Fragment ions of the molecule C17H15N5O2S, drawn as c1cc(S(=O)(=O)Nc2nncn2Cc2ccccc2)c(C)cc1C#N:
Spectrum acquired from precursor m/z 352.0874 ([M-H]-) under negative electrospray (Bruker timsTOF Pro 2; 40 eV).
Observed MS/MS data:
#mz|rel_int|annotation
66.011|64|C2N3-
83.037|53|C2H3N4-
116.051|700|C8H6N-
132.046|226|
155.048|68|
156.057|999|C9H6N3-
162.002|49|C8H4NOS-
180.012|216|C8H6NO2S-
196.063|116|
197.071|485|
219.010|25|C9H5N3O2S-
220.019|240|C9H6N3O2S-
Collision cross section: 183.1
